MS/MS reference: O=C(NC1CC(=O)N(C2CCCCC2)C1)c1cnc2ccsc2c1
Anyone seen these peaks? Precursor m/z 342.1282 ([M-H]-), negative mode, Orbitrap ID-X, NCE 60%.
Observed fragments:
major [> 30 %]:
41.9981 [CNO-], 134.0065 [C7H4NS-]
moderate [5–30 %]:
134.0407, 159.0018 [C8H3N2S-]
minor [≤ 5 %]:
177.9963
